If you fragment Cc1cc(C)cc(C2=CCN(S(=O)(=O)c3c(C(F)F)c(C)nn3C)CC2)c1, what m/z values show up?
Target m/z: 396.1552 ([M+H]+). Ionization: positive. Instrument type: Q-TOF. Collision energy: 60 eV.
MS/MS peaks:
major (> 30 %):
105.0387; 126.0591; 131.0421 [C5H5F2N2+]; 146.0660; 147.0735 [C6H9F2N2+]
moderate (5–30 %):
80.0371; 86.0401; 90.0152; 97.0765 [C5H9N2+]; 99.0480; 104.0310; 127.0669 [C6H8FN2+]; 130.0472 [C6H6F2N+]; 211.0357; 238.0461
minor (≤ 5 %):
66.0152; 79.0418 [C5H5N+]; 85.0325; 111.0354 [C5H4FN2+]; 145.0575 [C6H7F2N2+]
CCS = 189.5
